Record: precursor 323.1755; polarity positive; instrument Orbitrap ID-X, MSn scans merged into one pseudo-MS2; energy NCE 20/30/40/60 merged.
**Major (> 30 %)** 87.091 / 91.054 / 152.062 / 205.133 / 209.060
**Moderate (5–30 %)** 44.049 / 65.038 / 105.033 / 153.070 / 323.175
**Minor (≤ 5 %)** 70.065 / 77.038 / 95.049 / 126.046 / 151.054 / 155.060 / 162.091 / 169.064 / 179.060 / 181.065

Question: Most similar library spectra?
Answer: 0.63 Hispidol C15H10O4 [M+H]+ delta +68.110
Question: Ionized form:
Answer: [M+H]+
Question: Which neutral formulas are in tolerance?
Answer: C20H22N2O2 (+0.3 ppm), C12H24ClFN6O (-0.6 ppm), C17H26ClF3 (+2.2 ppm), C15H25F3N2S (-2.6 ppm), C14H28Cl2N4 (-2.7 ppm); 14 CHNOPSFCl formulas within 5 ppm
Question: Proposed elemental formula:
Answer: C20H22N2O2
Question: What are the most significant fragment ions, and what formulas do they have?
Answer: 205.133 C12H17N2O+; 162.091 C10H12NO+; 91.054 C7H7+; 87.091 C4H11N2+; 44.049 C2H6N+
Question: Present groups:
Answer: amide, benzene ring, piperazine
Question: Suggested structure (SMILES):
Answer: O=C(Cc1ccccc1)N1CCN(C(=O)Cc2ccccc2)CC1
Question: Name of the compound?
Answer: 1,4-bis(phenylacetyl)piperazine
